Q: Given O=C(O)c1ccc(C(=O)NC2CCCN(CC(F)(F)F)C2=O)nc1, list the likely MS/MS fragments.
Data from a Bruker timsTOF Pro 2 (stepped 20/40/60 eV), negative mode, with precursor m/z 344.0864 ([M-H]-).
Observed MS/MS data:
121.0407 3 C6H5N2O-
163.0518 5 C8H7N2O2-
174.0439 6 C9H6N2O2-
189.0668 5 C10H9N2O2-
201.0651 2
212.0834 2 C12H10N3O-
240.0792 2
260.0846 12 C13H11FN3O2-
280.0911 12
300.0974 100 C13H13F3N3O2-
344.0863 28 C14H13F3N3O4-
